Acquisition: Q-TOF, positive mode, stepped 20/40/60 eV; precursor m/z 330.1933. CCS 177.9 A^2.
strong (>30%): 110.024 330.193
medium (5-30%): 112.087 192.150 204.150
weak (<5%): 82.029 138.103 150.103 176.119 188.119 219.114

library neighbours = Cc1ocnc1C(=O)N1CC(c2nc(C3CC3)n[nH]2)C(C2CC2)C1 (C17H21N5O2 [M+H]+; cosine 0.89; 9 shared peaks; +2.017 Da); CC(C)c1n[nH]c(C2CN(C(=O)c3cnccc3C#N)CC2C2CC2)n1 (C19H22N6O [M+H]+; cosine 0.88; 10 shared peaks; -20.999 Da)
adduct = [M+H]+
formula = C17H23N5O2
fragments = 204.150 C12H18N3+, 192.150 C11H18N3+, 110.024 C5H4NO2+
smiles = Cc1nc(C(=O)N2CC(c3nc(C(C)C)n[nH]3)C(C3CC3)C2)co1
